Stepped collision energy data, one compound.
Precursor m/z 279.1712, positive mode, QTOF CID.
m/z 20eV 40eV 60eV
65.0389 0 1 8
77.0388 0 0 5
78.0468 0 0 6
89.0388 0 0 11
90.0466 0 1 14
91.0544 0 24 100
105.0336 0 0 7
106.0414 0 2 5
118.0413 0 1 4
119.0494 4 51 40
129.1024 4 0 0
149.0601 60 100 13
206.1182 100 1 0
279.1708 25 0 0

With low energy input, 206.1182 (C12H16NO2+) is the prominent product ion; with high energy input, 91.0544 (C7H7+) is.
{"adduct": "[M+H]+", "fragments": "206.1182 C12H16NO2+; 149.0601 C9H9O2+; 119.0494 C8H7O+; 91.0544 C7H7+; 90.0466 C7H6+; 89.0388 C7H5+", "formula": "C15H22N2O3", "smiles": "C(C)N(CC(=O)NCC)Cc1cccc(C(=O)OC)c1"}
